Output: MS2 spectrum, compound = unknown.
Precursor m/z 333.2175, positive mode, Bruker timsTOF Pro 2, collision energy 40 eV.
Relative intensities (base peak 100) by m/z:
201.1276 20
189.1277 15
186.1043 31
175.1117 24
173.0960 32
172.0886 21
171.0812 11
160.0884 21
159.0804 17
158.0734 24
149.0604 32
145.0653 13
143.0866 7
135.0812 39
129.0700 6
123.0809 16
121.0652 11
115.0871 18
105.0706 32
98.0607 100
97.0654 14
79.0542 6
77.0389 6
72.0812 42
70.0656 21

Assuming [M+H]+, what neutral mass results? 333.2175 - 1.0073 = 332.2102 Da.
10 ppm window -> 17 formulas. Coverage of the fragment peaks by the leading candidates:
C19H28N2O3 +0.7 ppm, 100%
C14H29ClN6O +3.3 ppm, 59%
C13H29N6O2P +3.8 ppm, 86%
C12H25FN8O2 +5.3 ppm, 75%
C15H24N8O +8.8 ppm, 95%
Formula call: C19H28N2O3 | +0.7 ppm | RDBE 7
Major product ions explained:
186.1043 C13H14O+, loss of C6H15N2O2
175.1117 C12H15O+, loss of C7H14N2O2
173.0960 C12H13O+, loss of C7H16N2O2
160.0884 C11H12O+, loss of C8H17N2O2
158.0734 C11H10O+, loss of C8H19N2O2
135.0812 C9H11O+, loss of C10H18N2O2
105.0706 C8H9+, loss of C11H20N2O3
98.0607 C5H8NO+, loss of C14H21NO2
72.0812 C4H10N+, loss of C15H19NO3
Substructures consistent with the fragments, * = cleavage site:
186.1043 *CC1(c2cc(C)ccc2*)CCOCC1
175.1117 *c1ccc(C)cc1C1(*)CCOCC1
173.0960 *c1ccc(C)cc1C1(*)CCOCC1
98.0607 *C(=O)N(C)CC=C
The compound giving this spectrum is 1-{[4-(2-methoxy-5-methylphenyl)oxan-4-yl]methyl}-3-methyl-3-(prop-2-en-1-yl)urea, C19H28N2O3, SMILES C=CCN(C)C(=O)NCC1(c2cc(C)ccc2OC)CCOCC1.
